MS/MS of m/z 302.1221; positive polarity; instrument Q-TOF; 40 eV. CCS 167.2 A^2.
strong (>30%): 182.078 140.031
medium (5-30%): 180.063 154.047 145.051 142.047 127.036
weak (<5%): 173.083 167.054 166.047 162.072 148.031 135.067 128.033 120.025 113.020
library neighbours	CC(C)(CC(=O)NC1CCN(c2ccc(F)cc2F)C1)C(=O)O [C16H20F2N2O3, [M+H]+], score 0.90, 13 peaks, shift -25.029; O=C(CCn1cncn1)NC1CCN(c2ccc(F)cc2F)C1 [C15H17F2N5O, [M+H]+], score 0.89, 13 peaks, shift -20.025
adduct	[M+H]+
formula	C15H13F2N5
smiles	N#Cc1nccnc1NC1CCN(c2ccc(F)cc2F)C1
